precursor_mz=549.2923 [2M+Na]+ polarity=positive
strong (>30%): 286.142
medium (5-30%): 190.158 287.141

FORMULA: C15H21NO3
FRAGMENTS: 286.142 C15H21NNaO3+; 190.158 C13H20N+
RDBE: 6
SMILES: CC(C)(CO)NC(=O)c1cccc(C2CCOC2)c1
INSTRUMENT: Bruker timsTOF Pro 2
COLLISION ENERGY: 40 eV
CCS: 233.1
